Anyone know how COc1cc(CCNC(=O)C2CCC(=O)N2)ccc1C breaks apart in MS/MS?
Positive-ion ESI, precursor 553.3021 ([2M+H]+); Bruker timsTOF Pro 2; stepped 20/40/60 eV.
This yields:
84.0452	5
149.0966	33
166.1226	14
277.1549	100
